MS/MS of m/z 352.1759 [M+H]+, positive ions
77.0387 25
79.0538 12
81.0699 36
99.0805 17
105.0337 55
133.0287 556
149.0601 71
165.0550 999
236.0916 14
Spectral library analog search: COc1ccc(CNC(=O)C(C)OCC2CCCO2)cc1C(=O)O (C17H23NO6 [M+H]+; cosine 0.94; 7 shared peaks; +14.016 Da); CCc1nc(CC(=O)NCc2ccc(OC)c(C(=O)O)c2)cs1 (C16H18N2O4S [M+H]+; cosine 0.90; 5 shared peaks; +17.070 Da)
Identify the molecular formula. C18H25NO6
Assigned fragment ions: 165.0550 C9H9O3+, 149.0601 C9H9O2+, 133.0287 C8H5O2+
Which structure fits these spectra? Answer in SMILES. COc1ccc(CNC(=O)C(C)OCC2CCCCO2)cc1C(=O)O
MS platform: Bruker timsTOF Pro 2
Collision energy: 40 eV
Collision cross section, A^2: 183.8
